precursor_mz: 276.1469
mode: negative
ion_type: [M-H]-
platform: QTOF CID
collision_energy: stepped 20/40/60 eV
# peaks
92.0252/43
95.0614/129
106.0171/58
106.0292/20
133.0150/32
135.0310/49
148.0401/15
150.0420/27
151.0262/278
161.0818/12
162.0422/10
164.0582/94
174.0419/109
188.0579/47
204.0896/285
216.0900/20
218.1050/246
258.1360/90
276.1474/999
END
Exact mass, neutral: 277.1539. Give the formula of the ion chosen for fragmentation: C13H18N5O2-. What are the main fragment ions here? 258.1360 C13H16N5O-; 218.1050 C10H12N5O-; 204.0896 C9H10N5O-; 174.0419 C7H4N5O-; 164.0582 C6H6N5O-. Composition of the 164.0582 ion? C6H6N5O-. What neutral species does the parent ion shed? H2O (water) to 258.1360. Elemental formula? C13H19N5O2. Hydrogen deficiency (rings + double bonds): 7. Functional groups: morpholine, pyrazole, pyrimidine. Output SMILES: CCC1CN(c2nc(=O)c3cn[nH]c3[nH]2)CC(CC)O1. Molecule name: 6-(2,6-diethylmorpholin-4-yl)-1H,4H,7H-pyrazolo[3,4-d]pyrimidin-4-one.
